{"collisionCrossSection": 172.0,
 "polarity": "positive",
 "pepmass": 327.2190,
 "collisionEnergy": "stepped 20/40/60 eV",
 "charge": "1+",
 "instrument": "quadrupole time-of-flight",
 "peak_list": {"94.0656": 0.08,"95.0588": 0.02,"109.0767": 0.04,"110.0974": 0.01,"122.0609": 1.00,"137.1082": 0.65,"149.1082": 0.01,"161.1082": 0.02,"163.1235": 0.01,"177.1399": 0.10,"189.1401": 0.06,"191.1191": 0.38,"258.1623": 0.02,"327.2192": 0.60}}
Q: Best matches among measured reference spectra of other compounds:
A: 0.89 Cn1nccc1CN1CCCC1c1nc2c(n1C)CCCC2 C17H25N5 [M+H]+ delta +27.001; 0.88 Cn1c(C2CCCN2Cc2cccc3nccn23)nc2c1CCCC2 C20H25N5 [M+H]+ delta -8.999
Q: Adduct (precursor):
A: [M+H]+
Q: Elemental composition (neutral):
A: C19H26N4O
Q: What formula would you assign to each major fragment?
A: 191.1191 C11H15N2O+, 177.1399 C11H17N2+, 137.1082 C8H13N2+, 122.0609 C7H8NO+, 94.0656 C6H8N+
Q: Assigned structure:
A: COc1ccc(CN2CCCC2c2nc3c(n2C)CCCC3)cn1
